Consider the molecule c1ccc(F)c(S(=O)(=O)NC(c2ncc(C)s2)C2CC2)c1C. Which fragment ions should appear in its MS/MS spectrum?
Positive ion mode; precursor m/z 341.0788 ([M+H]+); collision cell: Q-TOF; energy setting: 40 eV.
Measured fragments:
Tall (> 30 %): 137.030 150.038 152.053. Medium (5–30 %): 112.022. Short (≤ 5 %): 73.011 118.066 119.073.
Collision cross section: 172.6
